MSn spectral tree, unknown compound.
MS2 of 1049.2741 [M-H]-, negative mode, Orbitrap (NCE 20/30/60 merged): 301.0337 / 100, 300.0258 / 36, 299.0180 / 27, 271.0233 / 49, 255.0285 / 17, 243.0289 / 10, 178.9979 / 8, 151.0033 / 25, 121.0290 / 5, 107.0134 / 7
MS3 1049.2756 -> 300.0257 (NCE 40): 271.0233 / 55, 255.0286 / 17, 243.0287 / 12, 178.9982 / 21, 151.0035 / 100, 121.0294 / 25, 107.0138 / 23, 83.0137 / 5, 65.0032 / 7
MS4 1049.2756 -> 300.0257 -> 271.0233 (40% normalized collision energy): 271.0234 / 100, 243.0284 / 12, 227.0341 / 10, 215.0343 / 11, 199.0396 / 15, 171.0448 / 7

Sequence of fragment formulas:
C47H53O27- -(C32H45O20)-> C15H8O7- -(CHO)-> C14H7O6-
Formula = C47H54O27
Class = Phenylpropanoids and polyketides > Flavonoids > Flavonoid glycosides
Smiles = CC1OC(OCC2OC(Oc3c(-c4ccc(O)c(O)c4)oc4cc(O)cc(O)c4c3=O)C(OC(=O)C=Cc3ccc(O)cc3)C(OC3OCC(O)C(O)C3O)C2O)C(O)C(OC2OC(CO)C(O)C(O)C2O)C1O
Name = Camelliquercetiside A
Reported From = Camellia sinensis
